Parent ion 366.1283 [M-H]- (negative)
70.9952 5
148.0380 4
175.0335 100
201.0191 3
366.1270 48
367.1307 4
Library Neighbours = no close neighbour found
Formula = C20H21N3O2S
Fragments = 175.0335 C9H7N2S-
Groups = amide, benzene ring, pyridine, thiazole
Smiles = CCCOc1ccc(NC(=O)Cc2csc(-c3cccnc3)n2)c(C)c1
Instrument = Bruker timsTOF Pro 2
Collision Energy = 20 eV
Ccs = 203.5
